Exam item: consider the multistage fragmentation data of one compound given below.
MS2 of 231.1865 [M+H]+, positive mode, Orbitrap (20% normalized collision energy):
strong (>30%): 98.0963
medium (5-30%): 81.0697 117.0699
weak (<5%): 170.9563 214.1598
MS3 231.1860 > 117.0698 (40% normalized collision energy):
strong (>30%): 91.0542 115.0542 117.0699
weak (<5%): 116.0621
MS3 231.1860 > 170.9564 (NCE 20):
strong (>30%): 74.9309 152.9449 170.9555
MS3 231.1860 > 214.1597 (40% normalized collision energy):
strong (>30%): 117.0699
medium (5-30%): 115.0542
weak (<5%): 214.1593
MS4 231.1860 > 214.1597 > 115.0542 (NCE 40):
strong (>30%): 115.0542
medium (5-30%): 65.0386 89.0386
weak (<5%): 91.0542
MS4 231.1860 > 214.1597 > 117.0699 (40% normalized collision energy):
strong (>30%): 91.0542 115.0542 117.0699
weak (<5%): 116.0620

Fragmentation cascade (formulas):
C15H23N2+ -(C6H14N2)-> C9H9+
C15H23N2+ -(H3N)-> C15H20N+ -(C6H13N)-> C9H7+
C15H23N2+ -(H3N)-> C15H20N+ -(C6H11N)-> C9H9+
1. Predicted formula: C15H22N2
2. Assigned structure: NC1CCC(NC2CC2c2ccccc2)CC1
3. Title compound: Iadademstat
